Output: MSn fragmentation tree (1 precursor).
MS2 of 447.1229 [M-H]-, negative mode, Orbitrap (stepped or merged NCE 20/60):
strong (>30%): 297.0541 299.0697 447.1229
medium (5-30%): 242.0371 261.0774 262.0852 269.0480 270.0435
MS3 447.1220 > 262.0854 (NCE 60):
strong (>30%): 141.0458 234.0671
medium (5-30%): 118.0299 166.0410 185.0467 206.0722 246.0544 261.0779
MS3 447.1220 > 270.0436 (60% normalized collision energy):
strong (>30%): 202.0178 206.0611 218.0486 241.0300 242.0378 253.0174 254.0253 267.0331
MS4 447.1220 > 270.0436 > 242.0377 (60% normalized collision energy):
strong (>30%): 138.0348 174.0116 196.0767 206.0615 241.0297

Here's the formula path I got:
C24H20ClN4O3- -(C9H10ClO2)-> C15H10N4O-
C24H20ClN4O3- -(C10H11NO2)-> C14H9ClN3O- -(N2)-> C14H9ClNO-
formula	C24H21ClN4O3
smiles	COc1ccccc1CC(=O)N1CCc2c(nc3cc(-c4ccccc4Cl)[nH]n3c2=O)C1
